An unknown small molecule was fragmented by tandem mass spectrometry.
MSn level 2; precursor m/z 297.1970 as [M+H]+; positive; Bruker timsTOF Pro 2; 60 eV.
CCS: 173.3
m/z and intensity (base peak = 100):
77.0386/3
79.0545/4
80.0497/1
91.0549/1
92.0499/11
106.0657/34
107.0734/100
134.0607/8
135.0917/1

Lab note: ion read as [M+H]+, so M = 297.1970 - 1.0073 = 296.1897 Da.
Formula: C19H24N2O, +2.9 ppm, RDBE 9 (one of 14 candidates at 10 ppm).
Product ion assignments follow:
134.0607 C8H8NO+, loss of C11H17N
107.0734 C7H9N+, loss of C12H16NO
106.0657 C7H8N+, loss of C12H17NO
92.0499 C6H6N+, loss of C13H19NO
79.0545 C6H7+, loss of C13H18N2O
77.0386 C6H5+, loss of C13H20N2O; phenyl
All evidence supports C19H24N2O with the connectivity Cc1ccc(CC(=O)NC(C)C(C)(C)c2ccccc2)cn1.
